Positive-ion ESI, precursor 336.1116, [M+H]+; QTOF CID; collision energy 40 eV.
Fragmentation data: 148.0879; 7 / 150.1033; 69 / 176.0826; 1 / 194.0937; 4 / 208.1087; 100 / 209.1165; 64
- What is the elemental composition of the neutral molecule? C16H18ClN3O3
- Annotation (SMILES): COC(=O)C1CCn2c(nnc2C(C)Oc2cccc(Cl)c2)C1
